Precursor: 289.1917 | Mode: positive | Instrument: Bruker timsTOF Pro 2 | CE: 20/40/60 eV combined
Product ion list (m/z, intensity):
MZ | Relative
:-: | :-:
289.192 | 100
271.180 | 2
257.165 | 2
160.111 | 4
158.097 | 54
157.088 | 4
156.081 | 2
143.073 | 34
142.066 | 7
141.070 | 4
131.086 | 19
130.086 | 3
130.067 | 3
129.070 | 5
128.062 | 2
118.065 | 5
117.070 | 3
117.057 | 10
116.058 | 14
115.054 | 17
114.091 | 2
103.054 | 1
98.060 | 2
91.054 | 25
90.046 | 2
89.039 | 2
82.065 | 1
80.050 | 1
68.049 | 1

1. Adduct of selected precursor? [M+H]+
2. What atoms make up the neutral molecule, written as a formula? C17H24N2O2
3. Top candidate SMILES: c1cccc(C(C)(C)C#N)c1CN1CC(OC)CC1CO
